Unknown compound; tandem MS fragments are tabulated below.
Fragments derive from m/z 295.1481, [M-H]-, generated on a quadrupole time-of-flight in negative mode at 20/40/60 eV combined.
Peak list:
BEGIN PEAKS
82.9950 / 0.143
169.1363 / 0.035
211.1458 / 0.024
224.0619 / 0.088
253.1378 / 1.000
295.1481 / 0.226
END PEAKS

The [M-H]- assignment implies a neutral mass of 295.1481 + 1.0073 = 296.1554 Da.
Formula: C15H24N2O2S, -1.6 ppm, RDBE 5 (one of 25 candidates at 10 ppm).
So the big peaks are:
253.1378 C13H21N2OS-, loss of ketene (C2H2O)
224.0619 C10H12N2O2S-, loss of C5H11
169.1363 C9H17N2O-, loss of C6H6OS
82.9950 C4H3S-, loss of C11H20N2O2
For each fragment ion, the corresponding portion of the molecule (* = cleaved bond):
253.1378 *N(C)CC(=O)NC(c1cccs1)C(CC)CC
224.0619 *C(NC(=O)CN(C)C(C)=O)c1cccs1
169.1363 *C(NC(=O)CN(*)C)C(CC)CC
82.9950 *c1cccs1
The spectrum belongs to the C15H24N2O2S compound CCC(CC)C(NC(=O)CN(C)C(C)=O)c1cccs1.
